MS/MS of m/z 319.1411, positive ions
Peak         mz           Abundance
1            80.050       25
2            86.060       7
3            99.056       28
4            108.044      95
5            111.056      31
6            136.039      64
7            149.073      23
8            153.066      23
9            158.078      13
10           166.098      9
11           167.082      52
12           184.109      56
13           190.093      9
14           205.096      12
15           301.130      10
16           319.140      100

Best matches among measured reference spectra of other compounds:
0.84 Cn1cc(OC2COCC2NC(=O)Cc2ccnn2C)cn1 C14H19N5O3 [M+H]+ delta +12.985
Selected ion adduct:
[M+H]+
Molecular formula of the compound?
C15H18N4O4
In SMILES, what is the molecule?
Cc1cnc(C(=O)NC2COCC2Oc2cnn(C)c2)c(O)c1
Which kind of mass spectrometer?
Bruker timsTOF Pro 2
CE:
20/40/60 eV combined
